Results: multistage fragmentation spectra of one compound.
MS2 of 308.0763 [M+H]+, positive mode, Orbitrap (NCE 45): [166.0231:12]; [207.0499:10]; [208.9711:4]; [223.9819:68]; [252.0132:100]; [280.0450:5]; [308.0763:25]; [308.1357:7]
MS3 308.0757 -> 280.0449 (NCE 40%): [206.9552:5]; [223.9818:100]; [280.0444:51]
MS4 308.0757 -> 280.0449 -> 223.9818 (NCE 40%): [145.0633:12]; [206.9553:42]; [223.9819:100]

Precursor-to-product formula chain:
C14H19BrN3+ -(C2H4)-> C12H15BrN3+ -(C4H8)-> C8H7BrN3+
1. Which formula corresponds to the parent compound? C14H18BrN3
2. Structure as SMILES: CCCCN(CC)c1ncnc2ccc(Br)cc12
